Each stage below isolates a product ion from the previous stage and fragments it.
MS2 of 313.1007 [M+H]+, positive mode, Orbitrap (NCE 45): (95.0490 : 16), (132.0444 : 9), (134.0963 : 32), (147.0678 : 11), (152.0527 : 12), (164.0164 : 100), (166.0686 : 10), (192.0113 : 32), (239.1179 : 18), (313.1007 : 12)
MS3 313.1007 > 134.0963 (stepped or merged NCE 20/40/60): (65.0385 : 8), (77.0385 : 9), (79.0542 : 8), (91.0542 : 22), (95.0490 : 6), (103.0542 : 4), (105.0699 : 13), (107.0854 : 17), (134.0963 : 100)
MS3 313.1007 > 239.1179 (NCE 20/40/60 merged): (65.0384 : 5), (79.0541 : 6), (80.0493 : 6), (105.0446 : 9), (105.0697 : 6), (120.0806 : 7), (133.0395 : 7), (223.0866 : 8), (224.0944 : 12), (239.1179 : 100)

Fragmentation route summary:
C17H17N2O2S+ -(C8H5NO2S)-> C9H12N+
- Assigned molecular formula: C17H16N2O2S
- Proposed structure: Cc1cc(C)cc(NC(=O)CSc2nc3ccccc3o2)c1
